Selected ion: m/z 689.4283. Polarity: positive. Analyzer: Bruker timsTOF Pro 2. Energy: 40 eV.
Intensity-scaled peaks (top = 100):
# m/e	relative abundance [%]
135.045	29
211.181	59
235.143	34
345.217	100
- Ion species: [2M+H]+
- Neutral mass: 344.2100
- What's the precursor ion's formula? C40H57N4O6+
- Determine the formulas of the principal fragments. 345.217 C20H29N2O3+, 235.143 C13H19N2O2+, 211.181 C12H23N2O+, 135.045 C8H7O2+
- What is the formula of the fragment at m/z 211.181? C12H23N2O+
- Chemical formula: C20H28N2O3
- Ring/double-bond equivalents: 8
- Structural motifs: amide, phenol, benzene ring
- Assigned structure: N1(C(=O)c2ccc(O)c(C)c2)CCCN(C(=O)CC2CCCC2)CC1
